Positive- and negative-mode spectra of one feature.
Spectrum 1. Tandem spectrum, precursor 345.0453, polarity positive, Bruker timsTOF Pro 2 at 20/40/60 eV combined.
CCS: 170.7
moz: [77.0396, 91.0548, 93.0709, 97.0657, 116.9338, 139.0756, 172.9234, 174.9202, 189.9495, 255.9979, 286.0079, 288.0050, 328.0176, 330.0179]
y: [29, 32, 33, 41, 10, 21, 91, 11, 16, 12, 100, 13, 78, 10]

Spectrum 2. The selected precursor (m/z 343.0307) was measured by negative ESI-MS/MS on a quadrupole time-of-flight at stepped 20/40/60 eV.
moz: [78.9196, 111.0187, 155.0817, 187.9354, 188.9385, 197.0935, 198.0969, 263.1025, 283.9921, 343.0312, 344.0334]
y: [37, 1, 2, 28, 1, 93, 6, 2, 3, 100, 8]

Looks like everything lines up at 344.0380 from 345.0453 as [M+H]+, 344.0380 from 343.0307 as [M-H]- neutral.
State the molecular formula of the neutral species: C13H17BrN2O4
Determine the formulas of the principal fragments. from the [M+H]+ precursor, 328.0176 C13H15BrNO4+, 286.0079 C11H13BrNO3+, 172.9234 C5H2BrO2+, 97.0657 C6H9O+, 93.0709 C7H9+
Please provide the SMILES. N(C(=O)c1ccc(Br)o1)C(CC(N)=O)C1CCOCC1
